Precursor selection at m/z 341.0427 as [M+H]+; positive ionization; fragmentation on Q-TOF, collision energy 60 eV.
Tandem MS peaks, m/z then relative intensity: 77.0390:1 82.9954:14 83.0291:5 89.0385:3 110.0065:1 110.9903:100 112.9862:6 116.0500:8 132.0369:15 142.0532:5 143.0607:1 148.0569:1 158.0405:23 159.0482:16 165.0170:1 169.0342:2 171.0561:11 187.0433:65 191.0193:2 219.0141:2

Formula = C14H13FN2O3S2
Smiles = O=C(Nc1ccc(F)c(S(=O)(=O)NC2CC2)c1)c1ccsc1
